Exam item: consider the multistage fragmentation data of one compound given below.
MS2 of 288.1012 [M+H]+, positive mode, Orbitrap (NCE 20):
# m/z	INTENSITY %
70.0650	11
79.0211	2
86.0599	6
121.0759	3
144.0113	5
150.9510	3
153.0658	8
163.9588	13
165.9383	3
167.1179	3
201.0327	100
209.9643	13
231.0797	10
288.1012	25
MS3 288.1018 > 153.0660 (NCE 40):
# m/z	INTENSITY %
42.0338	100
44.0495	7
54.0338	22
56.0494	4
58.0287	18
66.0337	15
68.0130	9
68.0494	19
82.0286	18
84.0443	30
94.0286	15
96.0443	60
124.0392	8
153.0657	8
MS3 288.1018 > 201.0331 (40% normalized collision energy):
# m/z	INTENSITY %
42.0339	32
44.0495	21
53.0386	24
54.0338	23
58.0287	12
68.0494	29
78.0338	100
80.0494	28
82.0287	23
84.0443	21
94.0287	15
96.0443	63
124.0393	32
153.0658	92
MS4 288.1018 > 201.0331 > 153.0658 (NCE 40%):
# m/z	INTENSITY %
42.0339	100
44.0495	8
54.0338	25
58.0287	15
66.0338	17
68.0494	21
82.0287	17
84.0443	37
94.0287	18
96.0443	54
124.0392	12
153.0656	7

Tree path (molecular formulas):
C11H18N3O4S+ -(C4H9NO)-> C7H9N2O3S+ -(OS)-> C7H9N2O2+
Which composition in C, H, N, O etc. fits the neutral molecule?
C11H17N3O4S
Structure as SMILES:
CNC(=O)c1cc(S(=O)(=O)N2CC(CO)C2)cn1C
